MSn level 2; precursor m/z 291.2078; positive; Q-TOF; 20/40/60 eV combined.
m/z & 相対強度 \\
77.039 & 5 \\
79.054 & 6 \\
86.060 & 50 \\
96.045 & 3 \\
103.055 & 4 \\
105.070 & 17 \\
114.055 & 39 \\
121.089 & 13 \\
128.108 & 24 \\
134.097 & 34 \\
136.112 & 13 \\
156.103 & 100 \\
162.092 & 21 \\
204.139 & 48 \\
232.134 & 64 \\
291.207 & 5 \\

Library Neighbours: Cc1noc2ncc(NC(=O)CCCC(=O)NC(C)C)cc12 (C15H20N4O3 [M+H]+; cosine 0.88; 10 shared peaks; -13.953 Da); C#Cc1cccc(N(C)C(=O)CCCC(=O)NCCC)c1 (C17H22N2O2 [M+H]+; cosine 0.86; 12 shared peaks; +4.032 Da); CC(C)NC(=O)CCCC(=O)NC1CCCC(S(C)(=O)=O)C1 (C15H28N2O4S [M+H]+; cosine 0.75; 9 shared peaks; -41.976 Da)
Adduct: [M+H]+
Formula: C17H26N2O2
Groups: amide; benzene ring
Smiles: Cc1cc(C)cc(N(C)C(=O)CCCC(=O)NC(C)C)c1
